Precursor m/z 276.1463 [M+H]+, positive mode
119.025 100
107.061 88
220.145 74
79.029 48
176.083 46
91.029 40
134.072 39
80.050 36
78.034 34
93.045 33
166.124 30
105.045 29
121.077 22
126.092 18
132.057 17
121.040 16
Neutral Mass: 275.1382
Formula: C13H17N5O2
Rdbe: 8
Smiles: CCCC1CN(C(=O)c2ccc3nnnn3c2)CCO1
Instrument: Bruker timsTOF Pro 2
Collision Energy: 40 eV
Ccs: 171.7
